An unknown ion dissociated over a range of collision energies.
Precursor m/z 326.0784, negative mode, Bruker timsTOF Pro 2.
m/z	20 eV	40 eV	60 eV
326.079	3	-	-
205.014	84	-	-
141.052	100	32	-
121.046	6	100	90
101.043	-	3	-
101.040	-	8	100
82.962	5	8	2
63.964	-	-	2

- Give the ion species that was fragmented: [M-H]-
- Annotated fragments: 205.014 C8H7F2O2S-; 141.052 C8H7F2-; 121.046 C8H6F-
- Which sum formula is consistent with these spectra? C14H15F2N3O2S
- Give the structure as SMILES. O=S(=O)(Cc1ccc(C(F)F)cc1)Cc1nc(C2CC2)n[nH]1
